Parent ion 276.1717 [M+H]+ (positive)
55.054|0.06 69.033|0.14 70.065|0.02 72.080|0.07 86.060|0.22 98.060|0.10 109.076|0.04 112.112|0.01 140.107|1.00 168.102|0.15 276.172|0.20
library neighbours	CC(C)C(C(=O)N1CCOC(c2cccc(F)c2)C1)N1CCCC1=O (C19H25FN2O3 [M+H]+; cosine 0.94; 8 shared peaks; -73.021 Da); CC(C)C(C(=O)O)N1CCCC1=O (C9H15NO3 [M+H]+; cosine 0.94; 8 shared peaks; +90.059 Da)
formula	C15H21N3O2
fragments	168.102 C9H14NO2+, 140.107 C8H14NO+, 98.060 C5H8NO+, 86.060 C4H8NO+, 69.033 C4H5O+
diagnostic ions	72.080 = valine immonium; 70.065 = pyrrolinium (proline/pyrrolidine immonium)
rdbe	7
smiles	Cc1ccncc1NC(=O)C(C(C)C)N1CCCC1=O
instrument	Orbitrap ID-X
collision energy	NCE 20/30/60 merged
